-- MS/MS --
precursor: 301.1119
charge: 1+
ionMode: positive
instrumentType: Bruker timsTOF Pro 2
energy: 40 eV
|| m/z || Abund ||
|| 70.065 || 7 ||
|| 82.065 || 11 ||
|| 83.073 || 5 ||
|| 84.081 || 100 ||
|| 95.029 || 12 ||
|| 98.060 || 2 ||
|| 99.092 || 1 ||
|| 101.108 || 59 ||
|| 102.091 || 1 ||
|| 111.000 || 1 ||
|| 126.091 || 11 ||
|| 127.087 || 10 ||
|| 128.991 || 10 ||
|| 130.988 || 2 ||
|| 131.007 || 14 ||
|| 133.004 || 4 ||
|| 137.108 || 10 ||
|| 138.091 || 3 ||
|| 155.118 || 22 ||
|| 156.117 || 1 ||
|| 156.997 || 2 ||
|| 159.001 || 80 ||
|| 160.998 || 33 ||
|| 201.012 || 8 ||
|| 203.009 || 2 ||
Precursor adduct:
[M+H]+
Computed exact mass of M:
300.1041
Formulas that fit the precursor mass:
C14H18ClFN2O2 (+1.8 ppm), C12H23ClFO3P (-3.7 ppm), C17H17ClN2O (+5.6 ppm), C8H13FN10S (+5.6 ppm), C12H22F2O2S2 (+5.6 ppm); 41 CHNOPSFCl formulas within 10 ppm
Chemical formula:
C14H18ClFN2O2
What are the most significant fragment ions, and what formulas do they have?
159.001 C7H5ClFO+, 101.108 C5H13N2+, 84.081 C5H10N+
Any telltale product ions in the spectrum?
70.065 = pyrrolinium (proline/pyrrolidine immonium)
Unsaturation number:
6
Compound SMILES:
NCC1CCN(C(=O)CCOc2ccc(F)cc2Cl)C1
Which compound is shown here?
1-[3-(aminomethyl)pyrrolidin-1-yl]-3-(2-chloro-4-fluorophenoxy)propan-1-one
